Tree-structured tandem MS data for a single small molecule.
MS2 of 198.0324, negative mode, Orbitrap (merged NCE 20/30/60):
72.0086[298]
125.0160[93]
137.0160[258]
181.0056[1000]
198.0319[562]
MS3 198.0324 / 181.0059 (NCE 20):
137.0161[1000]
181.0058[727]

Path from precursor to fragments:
C9H9ClNO2-, minus H3N gives C9H6ClO2-
{"adduct": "[M-H]-", "formula": "C9H10ClNO2", "smiles": "NC(Cc1ccc(Cl)cc1)C(=O)O", "name": "Fenclonine"}
